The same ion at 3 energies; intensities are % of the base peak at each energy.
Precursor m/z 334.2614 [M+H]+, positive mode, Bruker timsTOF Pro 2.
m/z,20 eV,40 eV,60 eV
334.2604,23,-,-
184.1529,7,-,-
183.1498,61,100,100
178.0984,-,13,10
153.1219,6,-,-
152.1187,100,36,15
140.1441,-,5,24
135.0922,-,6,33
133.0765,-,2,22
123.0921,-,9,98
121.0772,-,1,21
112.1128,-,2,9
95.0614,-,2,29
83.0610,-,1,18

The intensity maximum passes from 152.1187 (C8H14N3+) at low energy to 183.1498 (C10H19N2O+) at high energy.
fragments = 183.1498 C10H19N2O+; 178.0984 C9H12N3O+; 152.1187 C8H14N3+; 140.1441 C9H18N+; 135.0922 C8H11N2+; 133.0765 C8H9N2+; 123.0921 C7H11N2+; 121.0772 C7H9N2+
formula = C18H31N5O
smiles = CCN1CCC(CCNC(=O)N2CCC(c3nccn3C)C2)CC1
name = N-[2-(1-ethylpiperidin-4-yl)ethyl]-3-(1-methyl-1H-imidazol-2-yl)pyrrolidine-1-carboxamide
